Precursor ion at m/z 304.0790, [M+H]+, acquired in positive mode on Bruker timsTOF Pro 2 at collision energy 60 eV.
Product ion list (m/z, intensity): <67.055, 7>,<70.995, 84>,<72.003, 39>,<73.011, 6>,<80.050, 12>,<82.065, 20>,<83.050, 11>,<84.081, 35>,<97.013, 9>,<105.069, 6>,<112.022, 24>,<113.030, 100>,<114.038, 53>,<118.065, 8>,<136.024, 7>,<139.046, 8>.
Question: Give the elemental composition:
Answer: C11H17N3O3S2
Question: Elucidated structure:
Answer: Cc1nc(C)c(S(=O)(=O)N2CC(C)C(C(N)=O)C2)s1
